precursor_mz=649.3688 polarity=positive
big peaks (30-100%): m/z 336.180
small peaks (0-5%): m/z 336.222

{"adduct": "[2M+Na]+", "formula": "C17H23N5O", "instrument": "Bruker timsTOF Pro 2", "collision_energy": "60 eV", "ccs": "255.4"}
